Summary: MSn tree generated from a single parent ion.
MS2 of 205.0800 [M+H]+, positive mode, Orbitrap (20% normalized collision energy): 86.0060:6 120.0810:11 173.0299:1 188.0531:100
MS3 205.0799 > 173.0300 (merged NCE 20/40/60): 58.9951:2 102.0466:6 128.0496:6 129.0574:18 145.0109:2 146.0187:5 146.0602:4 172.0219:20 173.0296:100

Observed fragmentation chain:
C11H13N2S+ -(CH6N)-> C10H7NS+
Formula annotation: C11H12N2S. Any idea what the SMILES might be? NC(Cc1ccccc1)c1nccs1. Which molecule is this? (S)-2-phenyl-1-(thiazol-2-yl)ethanamine.
